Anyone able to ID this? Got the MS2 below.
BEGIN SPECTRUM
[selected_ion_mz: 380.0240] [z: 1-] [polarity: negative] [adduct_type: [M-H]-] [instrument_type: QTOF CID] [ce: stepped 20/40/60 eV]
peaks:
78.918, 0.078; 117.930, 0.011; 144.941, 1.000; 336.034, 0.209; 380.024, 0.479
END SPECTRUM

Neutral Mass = 381.0324
Diagnostic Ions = 78.918 = bromide
Formula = C15H16BrN3O4
Name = 1-{5-[(4-bromo-1H-pyrazol-1-yl)methyl]furan-2-carbonyl}piperidine-2-carboxylic acid
Smiles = n1cc(Br)cn1Cc1ccc(C(=O)N2CCCCC2C(=O)O)o1
